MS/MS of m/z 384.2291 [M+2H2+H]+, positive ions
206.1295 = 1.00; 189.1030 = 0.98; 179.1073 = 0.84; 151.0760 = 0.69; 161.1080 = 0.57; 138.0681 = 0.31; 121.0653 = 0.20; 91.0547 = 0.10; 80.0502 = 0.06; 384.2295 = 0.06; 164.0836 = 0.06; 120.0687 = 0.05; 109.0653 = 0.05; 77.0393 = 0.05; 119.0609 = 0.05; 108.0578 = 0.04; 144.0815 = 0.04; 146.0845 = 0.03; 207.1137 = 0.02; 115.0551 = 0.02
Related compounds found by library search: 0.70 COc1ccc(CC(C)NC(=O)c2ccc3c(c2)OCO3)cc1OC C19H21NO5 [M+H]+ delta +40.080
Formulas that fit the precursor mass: C10H28F2N7O4P (-0.8 ppm), C22H25N3O3 (+2.5 ppm), C20H27F2N3S (+3.0 ppm), C19H29N3O3S (-6.4 ppm), C15H30N3O6P (+8.7 ppm); 56 CHNOPSFCl formulas within 10 ppm
Formula: C22H25N3O3
List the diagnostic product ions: 91.0547 = benzyl/tropylium, 77.0393 = phenyl
Q: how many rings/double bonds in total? 12
Putative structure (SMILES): O=C(Nc1cccc(CNC(=O)NC2c3ccccc3CC2O)c1)C1CCC1
Instrument: Bruker timsTOF Pro 2
Which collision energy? stepped 20/40/60 eV
CCS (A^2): 206.1
